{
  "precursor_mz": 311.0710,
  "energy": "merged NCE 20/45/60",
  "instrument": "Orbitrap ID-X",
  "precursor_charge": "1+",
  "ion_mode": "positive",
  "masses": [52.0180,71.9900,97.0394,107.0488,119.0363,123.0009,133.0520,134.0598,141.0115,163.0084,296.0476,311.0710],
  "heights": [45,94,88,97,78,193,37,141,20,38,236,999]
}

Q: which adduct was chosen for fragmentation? [M+H]+. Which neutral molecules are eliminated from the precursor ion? CH3 (a methyl radical) to 296.0476. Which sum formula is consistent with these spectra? C14H10N6OS. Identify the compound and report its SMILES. COc1ccccc1-c1nnc2sc(-c3cnccn3)nn12.
